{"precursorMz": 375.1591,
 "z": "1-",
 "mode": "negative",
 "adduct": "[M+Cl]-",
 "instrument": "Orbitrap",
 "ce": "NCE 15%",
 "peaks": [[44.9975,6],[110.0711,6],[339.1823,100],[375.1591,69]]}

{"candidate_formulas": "C15H29FO7 (-0.1 ppm), C19H24N4O2 (-0.7 ppm), C11H26ClFN8O (-1.5 ppm), C18H28O6 (+3.3 ppm); 18 CHNOPSFCl formulas within 5 ppm", "formula": "C19H24N4O2", "fragments": "339.1823 C19H23N4O2-", "smiles": "Cc1cc(NC(=O)NC2CC3(CCCC3)Oc3ccccc32)n(C)n1", "name": "1-{3,4-dihydrospiro[1-benzopyran-2,1'-cyclopentan]-4-yl}-3-(1,3-dimethyl-1H-pyrazol-5-yl)urea"}
